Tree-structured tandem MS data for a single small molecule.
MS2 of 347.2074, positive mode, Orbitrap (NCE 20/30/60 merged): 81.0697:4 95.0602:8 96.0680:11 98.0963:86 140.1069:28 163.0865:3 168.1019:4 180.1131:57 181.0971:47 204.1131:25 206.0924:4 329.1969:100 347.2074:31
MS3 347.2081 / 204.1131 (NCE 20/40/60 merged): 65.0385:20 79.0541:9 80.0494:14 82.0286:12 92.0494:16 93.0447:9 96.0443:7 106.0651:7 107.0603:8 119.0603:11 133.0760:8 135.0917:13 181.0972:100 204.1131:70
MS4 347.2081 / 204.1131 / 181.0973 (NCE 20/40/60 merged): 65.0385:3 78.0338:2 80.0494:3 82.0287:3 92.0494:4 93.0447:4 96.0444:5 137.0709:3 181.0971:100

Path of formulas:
C18H27N4O3+, minus C7H13NO2 gives C11H14N3O+
Selected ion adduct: [M+H]+
Candidate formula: C18H26N4O3
Elucidated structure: CC(=O)NC1(C(=O)Nc2ccc(N3CCOCC3)cn2)CCCCC1
